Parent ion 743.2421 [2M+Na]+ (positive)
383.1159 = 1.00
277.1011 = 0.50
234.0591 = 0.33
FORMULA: C17H20N4O3S
INSTRUMENT: Bruker timsTOF Pro 2
COLLISION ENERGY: 40 eV
CCS: 248.7
